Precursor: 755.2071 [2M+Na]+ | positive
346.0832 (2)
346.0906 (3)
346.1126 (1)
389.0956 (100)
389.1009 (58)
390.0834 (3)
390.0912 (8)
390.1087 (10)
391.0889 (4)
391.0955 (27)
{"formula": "C17H22N2O3S2", "smiles": "CCN(C1CCN(C(=O)c2cc3ccccc3s2)CC1)S(C)(=O)=O", "instrument": "Bruker timsTOF Pro 2", "collision_energy": "40 eV", "ccs": "267.0"}
